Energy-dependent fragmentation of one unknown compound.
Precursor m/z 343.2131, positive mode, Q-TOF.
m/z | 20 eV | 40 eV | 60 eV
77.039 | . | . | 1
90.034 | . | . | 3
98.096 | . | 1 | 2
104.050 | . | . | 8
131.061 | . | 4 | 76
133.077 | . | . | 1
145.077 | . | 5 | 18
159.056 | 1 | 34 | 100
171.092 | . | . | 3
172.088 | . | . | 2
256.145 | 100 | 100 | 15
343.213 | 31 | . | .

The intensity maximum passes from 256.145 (C15H18N3O+) at low energy to 159.056 (C9H7N2O+) at high energy.
1. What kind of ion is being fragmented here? [M+H]+
2. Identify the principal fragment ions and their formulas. 256.145 C15H18N3O+, 159.056 C9H7N2O+, 131.061 C8H7N2+
3. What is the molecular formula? C19H26N4O2
4. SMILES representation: Cc1nc2cc(C(=O)N3CCCCC3CN3CCOCC3)ccc2[nH]1
